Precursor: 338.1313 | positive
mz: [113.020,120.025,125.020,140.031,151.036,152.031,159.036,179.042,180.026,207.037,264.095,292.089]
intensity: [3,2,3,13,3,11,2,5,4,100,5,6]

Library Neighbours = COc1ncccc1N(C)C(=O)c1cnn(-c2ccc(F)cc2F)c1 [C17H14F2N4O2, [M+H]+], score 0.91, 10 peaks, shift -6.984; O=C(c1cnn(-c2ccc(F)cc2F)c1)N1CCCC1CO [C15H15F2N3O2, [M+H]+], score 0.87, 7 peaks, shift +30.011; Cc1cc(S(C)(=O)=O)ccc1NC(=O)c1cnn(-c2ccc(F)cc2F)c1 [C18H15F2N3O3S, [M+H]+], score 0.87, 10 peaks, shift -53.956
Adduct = [M+H]+
Candidate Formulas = C16H17F2N3O3 (+0.7 ppm), C14H19F4N3S (+1.3 ppm), C19H19N3OS (-2.6 ppm), C10H18F2N7O2P (+3.7 ppm), C12H23ClF3NO4 (-8.1 ppm); 60 CHNOPSFCl formulas within 10 ppm
Formula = C16H17F2N3O3
Fragments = 292.089 C14H12F2N3O2+; 207.037 C10H5F2N2O+; 179.042 C9H5F2N2+
Groups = ester, amide, benzene ring, pyrazole, aryl fluoride
Smiles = CCOC(=O)C(C)N(C)C(=O)c1cnn(-c2ccc(F)cc2F)c1
Instrument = Bruker timsTOF Pro 2
Collision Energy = stepped 20/40/60 eV
Ccs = 177.5
